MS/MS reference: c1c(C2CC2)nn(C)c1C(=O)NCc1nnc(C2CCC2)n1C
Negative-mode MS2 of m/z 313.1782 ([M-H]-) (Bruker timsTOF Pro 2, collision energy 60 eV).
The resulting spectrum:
m/z 121.0518 intensiteit 999 <C5H5N4->
m/z 121.0767 intensiteit 181 <C7H9N2->
m/z 147.0673 intensiteit 325 <C7H7N4->
m/z 149.0829 intensiteit 292 <C7H9N4->
